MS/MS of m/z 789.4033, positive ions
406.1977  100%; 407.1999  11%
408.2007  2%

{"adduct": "[2M+Na]+", "formula": "C19H25N7O2", "rdbe": "11", "instrument": "Bruker timsTOF Pro 2", "collision_energy": "60 eV", "ccs": "286.6"}
